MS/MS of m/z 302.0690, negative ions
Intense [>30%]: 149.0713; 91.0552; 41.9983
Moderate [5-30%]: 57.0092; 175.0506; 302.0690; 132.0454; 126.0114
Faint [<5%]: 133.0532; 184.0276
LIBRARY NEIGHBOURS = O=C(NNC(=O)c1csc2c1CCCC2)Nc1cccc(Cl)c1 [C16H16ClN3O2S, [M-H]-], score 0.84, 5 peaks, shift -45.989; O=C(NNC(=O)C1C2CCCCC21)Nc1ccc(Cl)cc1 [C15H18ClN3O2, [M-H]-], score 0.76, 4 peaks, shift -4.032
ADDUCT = [M-H]-
FORMULA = C15H14ClN3O2
DIAGNOSTIC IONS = 41.9983 = cyanate
SMILES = O=C(Cc1ccccc1)NNC(=O)Nc1cccc(Cl)c1
INSTRUMENT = Orbitrap ID-X, MSn scans merged into one pseudo-MS2
COLLISION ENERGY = NCE 15/20/30/40/60 merged
